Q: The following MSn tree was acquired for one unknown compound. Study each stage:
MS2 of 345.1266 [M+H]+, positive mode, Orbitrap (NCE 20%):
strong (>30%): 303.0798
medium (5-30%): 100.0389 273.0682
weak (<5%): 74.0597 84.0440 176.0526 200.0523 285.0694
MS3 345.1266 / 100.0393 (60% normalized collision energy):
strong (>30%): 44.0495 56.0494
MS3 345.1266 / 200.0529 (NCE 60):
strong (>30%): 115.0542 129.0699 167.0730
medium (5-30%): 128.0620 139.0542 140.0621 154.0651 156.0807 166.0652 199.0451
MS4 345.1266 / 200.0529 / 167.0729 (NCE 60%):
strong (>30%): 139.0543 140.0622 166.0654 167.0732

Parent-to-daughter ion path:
C18H21N2O3S+, minus C14H15NOS gives C4H6NO2+
C18H21N2O3S+, minus C6H11NO3 gives C12H10NS+, minus HS gives C12H9N+
1. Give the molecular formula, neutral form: C18H20N2O3S
2. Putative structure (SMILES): CC(C)OCC1C(=O)N(c2cccc(-c3cccs3)c2)C(=O)N1C
